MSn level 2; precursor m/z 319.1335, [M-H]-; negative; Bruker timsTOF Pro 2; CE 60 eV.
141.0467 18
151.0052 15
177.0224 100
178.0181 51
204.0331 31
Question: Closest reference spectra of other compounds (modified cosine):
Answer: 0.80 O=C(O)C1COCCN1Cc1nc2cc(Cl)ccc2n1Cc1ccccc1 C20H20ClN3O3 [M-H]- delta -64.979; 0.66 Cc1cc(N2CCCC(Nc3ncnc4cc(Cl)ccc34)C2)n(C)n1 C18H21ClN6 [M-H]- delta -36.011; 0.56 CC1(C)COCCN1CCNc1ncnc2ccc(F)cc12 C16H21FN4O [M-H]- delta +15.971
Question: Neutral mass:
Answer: 320.1404
Question: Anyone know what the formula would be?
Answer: C16H21ClN4O
Question: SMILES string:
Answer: C(CO)(CN1CCCCC1)Nc1cnc2cc(Cl)ccc2n1
